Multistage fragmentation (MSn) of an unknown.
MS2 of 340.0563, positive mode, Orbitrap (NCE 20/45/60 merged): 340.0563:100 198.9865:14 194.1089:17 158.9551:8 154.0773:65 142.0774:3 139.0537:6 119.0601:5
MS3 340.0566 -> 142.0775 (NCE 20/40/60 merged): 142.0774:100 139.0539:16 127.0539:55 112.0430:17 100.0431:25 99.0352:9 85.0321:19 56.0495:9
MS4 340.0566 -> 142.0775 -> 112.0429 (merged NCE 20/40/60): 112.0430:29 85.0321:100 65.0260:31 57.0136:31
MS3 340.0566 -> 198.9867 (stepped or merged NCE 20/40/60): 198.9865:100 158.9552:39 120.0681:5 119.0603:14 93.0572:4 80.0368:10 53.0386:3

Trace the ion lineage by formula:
C13H16BrFN5+ -(C7H7BrN2)-> C6H9FN3+ -(CH4N)-> C5H5FN2+
C13H16BrFN5+ -(C6H8FN3)-> C7H8BrN2+
1. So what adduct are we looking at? [M+H]+
2. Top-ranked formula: C13H15BrFN5
3. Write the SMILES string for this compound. Fc1c(CC)ncnc1N1CC(Cn2cc(Br)cn2)C1
4. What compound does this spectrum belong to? 4-{3-[(4-bromo-1H-pyrazol-1-yl)methyl]azetidin-1-yl}-6-ethyl-5-fluoropyrimidine
